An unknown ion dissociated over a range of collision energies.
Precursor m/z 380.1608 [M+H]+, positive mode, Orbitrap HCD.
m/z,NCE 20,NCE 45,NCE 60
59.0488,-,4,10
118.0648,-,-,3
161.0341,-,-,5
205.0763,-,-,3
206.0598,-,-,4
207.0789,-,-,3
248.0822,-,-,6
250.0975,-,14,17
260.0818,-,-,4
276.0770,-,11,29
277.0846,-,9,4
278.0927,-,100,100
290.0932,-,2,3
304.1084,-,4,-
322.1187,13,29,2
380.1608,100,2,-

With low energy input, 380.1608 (C21H22N3O4+) is the prominent product ion; with high energy input, 278.0927 (C16H12N3O2+) is.
{"fragments": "322.1187 C18H16N3O3+; 278.0927 C16H12N3O2+; 276.0770 C16H10N3O2+; 250.0975 C15H12N3O+", "formula": "C21H21N3O4", "class": "Diazanaphthalenes / Benzodiazines", "smiles": "C#Cc1cccc(Nc2ncnc3cc(OCCOC)c(OCCO)cc23)c1"}
